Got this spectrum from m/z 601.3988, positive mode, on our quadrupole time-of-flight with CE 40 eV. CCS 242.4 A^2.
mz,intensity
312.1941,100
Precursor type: [2M+Na]+. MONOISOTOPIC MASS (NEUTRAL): 289.2042. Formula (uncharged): C18H27NO2.
